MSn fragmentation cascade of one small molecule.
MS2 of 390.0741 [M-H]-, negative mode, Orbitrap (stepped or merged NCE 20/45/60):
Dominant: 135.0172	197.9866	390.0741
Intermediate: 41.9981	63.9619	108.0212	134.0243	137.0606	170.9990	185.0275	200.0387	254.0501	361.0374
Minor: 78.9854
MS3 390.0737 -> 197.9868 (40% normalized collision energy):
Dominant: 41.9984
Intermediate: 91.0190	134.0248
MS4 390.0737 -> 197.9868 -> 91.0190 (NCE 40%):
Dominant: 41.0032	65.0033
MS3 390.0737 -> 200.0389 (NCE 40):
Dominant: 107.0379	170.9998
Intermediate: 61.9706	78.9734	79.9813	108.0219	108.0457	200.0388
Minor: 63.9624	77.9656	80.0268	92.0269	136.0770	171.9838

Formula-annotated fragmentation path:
C15H15F3N3O4S- -(C8H11F3N2)-> C7H4NO4S- -(CHNO3S)-> C6H3O-
C15H15F3N3O4S- -(C7H5F3N2O)-> C8H10NO3S-
FORMULA: C15H16F3N3O4S
SMILES: CCOc1cccc(S(=O)(=O)NC(=O)C(C)n2ccc(C(F)(F)F)n2)c1
